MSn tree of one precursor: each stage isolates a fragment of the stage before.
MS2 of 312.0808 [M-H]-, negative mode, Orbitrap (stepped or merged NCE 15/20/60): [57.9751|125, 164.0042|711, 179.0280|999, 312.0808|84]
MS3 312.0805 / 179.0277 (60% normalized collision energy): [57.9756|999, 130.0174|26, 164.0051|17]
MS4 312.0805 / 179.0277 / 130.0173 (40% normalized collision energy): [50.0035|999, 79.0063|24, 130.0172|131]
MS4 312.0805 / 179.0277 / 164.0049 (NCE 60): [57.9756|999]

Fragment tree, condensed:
C16H14N3O2S-, minus C8H7NO gives C8H7N2OS-, minus CH3 gives C7H4N2OS-
formula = C16H15N3O2S
smiles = s1c(NC(=O)Nc2cccc(C)c2)nc2ccc(OC)cc12
name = 1-(6-methoxy-1,3-benzothiazol-2-yl)-3-(3-methylphenyl)urea
